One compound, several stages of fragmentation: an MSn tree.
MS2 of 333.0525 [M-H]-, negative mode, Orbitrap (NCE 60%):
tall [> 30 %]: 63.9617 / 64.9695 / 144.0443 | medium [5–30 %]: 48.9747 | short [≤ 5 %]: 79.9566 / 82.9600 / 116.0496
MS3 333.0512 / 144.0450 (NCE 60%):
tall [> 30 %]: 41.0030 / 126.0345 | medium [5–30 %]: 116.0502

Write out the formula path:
C13H12F3N2O3S-, minus C4H6F3NO2S gives C9H6NO-
1. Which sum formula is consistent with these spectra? C13H13F3N2O3S
2. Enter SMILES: O=S(=O)(CCC(F)(F)F)NCc1cncc(-c2ccco2)c1
